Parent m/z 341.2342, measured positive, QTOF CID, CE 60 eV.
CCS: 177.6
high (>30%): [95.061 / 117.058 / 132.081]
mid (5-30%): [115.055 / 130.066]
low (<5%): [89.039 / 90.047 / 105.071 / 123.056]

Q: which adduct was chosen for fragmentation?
[M+H]+
What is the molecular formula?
C20H28N4O
What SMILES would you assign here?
C(CC)(CC)N(C(=O)Cc1cnn(C)c1)C1CCCc2cccnc21
Title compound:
2-(1-methyl-1H-pyrazol-4-yl)-N-(pentan-3-yl)-N-(5,6,7,8-tetrahydroquinolin-8-yl)acetamide
